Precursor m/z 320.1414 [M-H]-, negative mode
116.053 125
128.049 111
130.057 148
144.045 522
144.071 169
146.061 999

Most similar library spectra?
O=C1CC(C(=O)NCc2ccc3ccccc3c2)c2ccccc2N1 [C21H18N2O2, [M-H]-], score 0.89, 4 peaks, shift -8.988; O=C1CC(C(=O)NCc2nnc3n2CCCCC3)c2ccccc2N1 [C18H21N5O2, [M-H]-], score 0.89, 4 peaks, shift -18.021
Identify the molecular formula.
C19H19N3O2
Rings/DBs:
12
Proposed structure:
O=C1CCc2cc(C(=O)Nc3ccc4c(c3)CNCC4)ccc2N1
Instrument:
Bruker timsTOF Pro 2
CE:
60 eV
Collision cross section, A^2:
188.9
